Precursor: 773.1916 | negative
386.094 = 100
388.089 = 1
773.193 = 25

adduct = [2M-H]-
formula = C17H17N5O4S
precursor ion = C34H33N10O8S2-
instrument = Bruker timsTOF Pro 2
collision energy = 20 eV
ccs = 249.6
